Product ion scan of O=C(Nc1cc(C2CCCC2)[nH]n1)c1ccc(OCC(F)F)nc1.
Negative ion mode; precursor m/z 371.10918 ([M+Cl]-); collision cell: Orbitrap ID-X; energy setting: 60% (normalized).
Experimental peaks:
118.02940 : 4 C7H4NO-; 176.08221 : 100 C9H10N3O-; 226.09802 : 2 C13H12N3O-; 241.10878 : 14 C13H13N4O-; 254.09277 : 4 C14H12N3O2-; 269.10364 : 6 C14H13N4O2-
